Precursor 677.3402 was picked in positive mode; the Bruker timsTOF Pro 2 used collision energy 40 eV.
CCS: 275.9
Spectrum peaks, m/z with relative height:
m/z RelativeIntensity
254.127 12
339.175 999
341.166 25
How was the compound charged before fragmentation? [2M+H]+. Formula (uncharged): C17H26N2O3S. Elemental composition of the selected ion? C34H53N4O6S2+.
